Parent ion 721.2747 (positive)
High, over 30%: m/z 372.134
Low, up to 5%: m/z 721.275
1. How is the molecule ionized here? [2M+Na]+
2. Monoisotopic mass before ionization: 349.1438
3. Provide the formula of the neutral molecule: C17H20FN3O4
4. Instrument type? Bruker timsTOF Pro 2
5. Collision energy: 20 eV
6. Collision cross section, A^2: 271.9
